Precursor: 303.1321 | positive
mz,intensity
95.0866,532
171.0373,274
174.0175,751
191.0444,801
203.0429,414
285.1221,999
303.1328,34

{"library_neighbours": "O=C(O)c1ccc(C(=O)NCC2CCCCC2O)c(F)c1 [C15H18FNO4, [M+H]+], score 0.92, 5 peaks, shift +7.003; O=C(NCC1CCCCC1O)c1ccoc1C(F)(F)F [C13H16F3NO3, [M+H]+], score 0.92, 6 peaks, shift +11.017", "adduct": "[M+H]+", "neutral_mass": "302.1242", "formula": "C14H17F3N2O2", "fragments": "285.1221 C14H16F3N2O+, 203.0429 C8H6F3N2O+, 191.0444 C7H6F3N2O+, 174.0175 C7H3F3NO+, 95.0866 C7H11+", "neutral_losses": "H2O (water) to 285.1221", "smiles": "O=C(NCC(O)C1CCCC1)c1cccnc1C(F)(F)F", "instrument": "Bruker timsTOF Pro 2", "collision_energy": "20 eV", "ccs": "243.7"}
